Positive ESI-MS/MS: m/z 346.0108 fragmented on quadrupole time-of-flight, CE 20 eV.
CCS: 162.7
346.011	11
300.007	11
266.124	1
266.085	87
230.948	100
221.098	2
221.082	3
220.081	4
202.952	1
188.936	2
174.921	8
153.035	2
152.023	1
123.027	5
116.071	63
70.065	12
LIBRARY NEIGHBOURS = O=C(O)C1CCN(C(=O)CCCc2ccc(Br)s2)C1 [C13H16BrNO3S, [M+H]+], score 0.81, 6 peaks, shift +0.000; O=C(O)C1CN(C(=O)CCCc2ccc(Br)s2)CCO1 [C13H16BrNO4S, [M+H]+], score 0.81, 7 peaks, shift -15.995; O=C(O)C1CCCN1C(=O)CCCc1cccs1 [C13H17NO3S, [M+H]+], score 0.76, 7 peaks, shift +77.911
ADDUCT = [M+H]+
FORMULA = C13H16BrNO3S
PRECURSOR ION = C13H17BrNO3S+
DIAGNOSTIC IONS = 70.065 = pyrrolinium (proline/pyrrolidine immonium)
SMILES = O=C(O)C1CCCN1C(=O)CCCc1ccc(Br)s1
